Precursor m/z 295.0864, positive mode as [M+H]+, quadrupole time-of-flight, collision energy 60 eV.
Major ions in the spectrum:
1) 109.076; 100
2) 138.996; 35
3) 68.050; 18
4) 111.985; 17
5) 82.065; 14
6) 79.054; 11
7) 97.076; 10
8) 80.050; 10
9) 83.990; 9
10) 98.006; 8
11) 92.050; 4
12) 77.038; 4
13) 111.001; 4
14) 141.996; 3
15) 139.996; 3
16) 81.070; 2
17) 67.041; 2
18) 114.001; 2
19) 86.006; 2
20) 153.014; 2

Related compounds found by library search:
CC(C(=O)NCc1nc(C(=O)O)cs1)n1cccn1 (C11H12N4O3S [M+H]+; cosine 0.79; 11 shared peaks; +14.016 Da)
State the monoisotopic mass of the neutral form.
294.0787
Which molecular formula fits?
C12H14N4O3S
Resolved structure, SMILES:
Cc1cc(C)n(CC(=O)NCc2nc(C(=O)O)cs2)n1
